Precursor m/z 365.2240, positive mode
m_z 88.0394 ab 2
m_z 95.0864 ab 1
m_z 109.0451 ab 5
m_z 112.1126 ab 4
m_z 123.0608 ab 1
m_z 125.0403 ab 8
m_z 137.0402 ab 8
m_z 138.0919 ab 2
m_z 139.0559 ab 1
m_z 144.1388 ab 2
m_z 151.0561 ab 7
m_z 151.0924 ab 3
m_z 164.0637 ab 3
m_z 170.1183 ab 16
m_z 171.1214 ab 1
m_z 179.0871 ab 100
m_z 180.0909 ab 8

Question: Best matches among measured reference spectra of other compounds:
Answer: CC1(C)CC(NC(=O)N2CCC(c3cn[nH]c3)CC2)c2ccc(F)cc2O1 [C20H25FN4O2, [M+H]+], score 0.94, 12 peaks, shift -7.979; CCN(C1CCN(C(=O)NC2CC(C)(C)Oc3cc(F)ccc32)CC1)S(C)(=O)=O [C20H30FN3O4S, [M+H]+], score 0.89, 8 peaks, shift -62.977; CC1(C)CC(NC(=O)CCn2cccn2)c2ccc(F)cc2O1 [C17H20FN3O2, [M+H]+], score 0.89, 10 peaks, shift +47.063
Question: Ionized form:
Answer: [M+H]+
Question: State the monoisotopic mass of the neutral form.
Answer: 364.2162
Question: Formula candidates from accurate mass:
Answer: C22H33ClO2 (-0.5 ppm), C20H29FN2O3 (+1.4 ppm), C18H31F3N2S (+2.0 ppm), C15H30ClFN6O (+3.7 ppm); 34 CHNOPSFCl formulas within 10 ppm
Question: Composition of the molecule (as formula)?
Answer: C20H29FN2O3
Question: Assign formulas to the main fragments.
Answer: 179.0871 C11H12FO+; 170.1183 C9H16NO2+; 151.0561 C9H8FO+; 137.0402 C8H6FO+; 125.0403 C7H6FO+
Question: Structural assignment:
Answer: C(=O)(NC1CC(C)(C)Oc2cc(F)ccc21)N1CCC(C)(COC)CC1
Question: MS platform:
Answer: Bruker timsTOF Pro 2
Question: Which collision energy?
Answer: 40 eV
Question: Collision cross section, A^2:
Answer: 191.5
